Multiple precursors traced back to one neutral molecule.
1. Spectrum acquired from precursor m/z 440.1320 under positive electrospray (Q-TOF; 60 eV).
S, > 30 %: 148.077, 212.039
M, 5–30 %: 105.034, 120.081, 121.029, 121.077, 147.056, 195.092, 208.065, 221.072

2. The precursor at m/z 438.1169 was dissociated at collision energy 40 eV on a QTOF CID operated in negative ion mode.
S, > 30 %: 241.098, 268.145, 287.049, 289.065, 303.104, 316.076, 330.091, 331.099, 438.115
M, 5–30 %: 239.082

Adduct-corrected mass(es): 439.1247 from 440.1320 as [M+H]+; 439.1242 from 438.1169 as [M-H]-.
Formula	C19H25N3O5S2
Fragments	from the [M-H]- precursor, 330.091 C16H16N3O3S-; 316.076 C15H14N3O3S-; 289.065 C14H13N2O3S-; 287.049 C14H11N2O3S-
Smiles	CCCS(=O)(=O)Nc1cccc(NC(=O)c2ccc(S(=O)(=O)NCC)cc2)c1C
